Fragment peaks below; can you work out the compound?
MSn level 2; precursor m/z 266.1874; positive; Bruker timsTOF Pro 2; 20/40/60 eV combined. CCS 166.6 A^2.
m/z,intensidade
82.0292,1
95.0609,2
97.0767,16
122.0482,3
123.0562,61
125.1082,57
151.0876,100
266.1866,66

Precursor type [M+H]+; M(neutral) = 266.1874 - 1.0073 = 265.1801 Da.
Mass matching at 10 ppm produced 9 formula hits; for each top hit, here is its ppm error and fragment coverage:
C7H23N9S +1.5 ppm, 30%
C14H23N3O2 +4.1 ppm, 100%
C9H21F2N7 -9.5 ppm, 30%
C7H20FN9O +10.0 ppm, 73%
Highest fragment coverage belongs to C14H23N3O2, which deviates by +4.1 ppm and has RDBE 5.
Major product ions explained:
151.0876 C8H11N2O+, loss of C6H13NO
125.1082 C7H13N2+, loss of C7H11NO2
123.0562 C6H7N2O+, loss of C8H17NO
97.0767 C5H9N2+, loss of C9H15NO2
Putative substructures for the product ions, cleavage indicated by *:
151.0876 *C(=O)c1c(C)nn(CC)c1C
125.1082 *c1c(C)nn(CC)c1C
123.0562 *C(=O)c1c(C)nn(*)c1C
97.0767 *c1c(C)nn(*)c1C
Conclusion: 1-ethyl-3,5-dimethyl-N-[(oxan-3-yl)methyl]-1H-pyrazole-4-carboxamide, C14H23N3O2, CCn1nc(C)c(C(=O)NCC2CCCOC2)c1C.
